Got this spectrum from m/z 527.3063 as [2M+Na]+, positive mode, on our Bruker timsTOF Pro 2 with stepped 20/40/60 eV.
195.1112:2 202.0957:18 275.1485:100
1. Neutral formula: C12H20N4O2
2. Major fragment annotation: 275.1485 C12H20N4NaO2+; 202.0957 C9H13N3NaO+
3. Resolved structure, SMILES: C1CCN(Cc2cc[nH]n2)CC1(O)CC(=O)NC
